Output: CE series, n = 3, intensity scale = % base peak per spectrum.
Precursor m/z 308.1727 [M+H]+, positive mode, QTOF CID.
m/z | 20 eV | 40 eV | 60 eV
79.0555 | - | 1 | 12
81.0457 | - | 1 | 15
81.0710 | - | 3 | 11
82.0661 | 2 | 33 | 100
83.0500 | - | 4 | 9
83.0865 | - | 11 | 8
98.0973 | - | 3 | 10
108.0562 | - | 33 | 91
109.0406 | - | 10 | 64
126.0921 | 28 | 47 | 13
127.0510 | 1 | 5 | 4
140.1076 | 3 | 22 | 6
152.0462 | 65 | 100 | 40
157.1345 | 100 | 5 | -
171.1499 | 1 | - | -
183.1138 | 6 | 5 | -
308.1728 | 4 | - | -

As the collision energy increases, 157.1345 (C8H17N2O+) gives way to 82.0661 (C5H8N+) as the dominant ion.
Question: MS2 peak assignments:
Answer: 157.1345 C8H17N2O+, 152.0462 C6H6N3O2+, 140.1076 C8H14NO+, 126.0921 C7H12NO+, 109.0406 C5H5N2O+, 108.0562 C5H6N3+, 98.0973 C6H12N+, 83.0865 C6H11+
Question: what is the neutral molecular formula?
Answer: C14H21N5O3
Question: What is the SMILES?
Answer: CNC(=O)CC1CCN(C(=O)Nc2ccnc(OC)n2)CC1
